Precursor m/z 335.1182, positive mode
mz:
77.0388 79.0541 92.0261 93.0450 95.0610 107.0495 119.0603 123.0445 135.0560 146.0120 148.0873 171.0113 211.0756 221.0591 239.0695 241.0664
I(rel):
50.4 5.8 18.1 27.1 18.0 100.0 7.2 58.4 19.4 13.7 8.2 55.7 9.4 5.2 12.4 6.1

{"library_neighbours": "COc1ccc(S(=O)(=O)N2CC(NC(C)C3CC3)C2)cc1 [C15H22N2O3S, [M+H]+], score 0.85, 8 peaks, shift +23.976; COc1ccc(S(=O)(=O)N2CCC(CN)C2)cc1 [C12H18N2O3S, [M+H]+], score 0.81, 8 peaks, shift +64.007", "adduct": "[M+H]+", "candidate_formulas": "C15H18N4O3S (+2.9 ppm), C11H18N4O8 (-4.6 ppm), C14H21Cl2FN4 (-5.4 ppm), C16H19N2O4P (+8.0 ppm), C14H17F3N2O4 (-9.3 ppm); 76 CHNOPSFCl formulas within 10 ppm", "formula": "C15H18N4O3S", "name": "1-(4-methoxybenzenesulfonyl)-N-[(pyrimidin-5-yl)methyl]azetidin-3-amine", "smiles": "COc1ccc(S(=O)(=O)N2CC(NCc3cncnc3)C2)cc1", "instrument": "Bruker timsTOF Pro 2", "collision_energy": "40 eV", "ccs": "174.1"}
